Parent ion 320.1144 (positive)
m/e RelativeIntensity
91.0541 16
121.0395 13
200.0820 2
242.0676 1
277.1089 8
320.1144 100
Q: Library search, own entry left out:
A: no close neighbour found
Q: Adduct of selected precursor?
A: [M+H]+
Q: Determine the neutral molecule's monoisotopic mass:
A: 319.1069
Q: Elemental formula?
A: C17H13N5O2
Q: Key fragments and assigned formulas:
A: 91.0541 C7H7+
Q: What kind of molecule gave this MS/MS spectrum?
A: Organooxygen compounds / Ethers
Q: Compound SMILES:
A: O=c1nc(Oc2cnn(Cc3ccccc3)c2)[nH]c2cnccc12
Q: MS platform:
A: Orbitrap ID-X
Q: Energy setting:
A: NCE 20%
